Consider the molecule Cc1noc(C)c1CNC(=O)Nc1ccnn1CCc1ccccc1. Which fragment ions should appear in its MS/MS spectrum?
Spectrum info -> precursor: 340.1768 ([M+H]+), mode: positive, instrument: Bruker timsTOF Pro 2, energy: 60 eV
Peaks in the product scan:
(68.050,2)
(77.039,36)
(79.055,34)
(103.055,30)
(105.070,100)
CCS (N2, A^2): 180.4
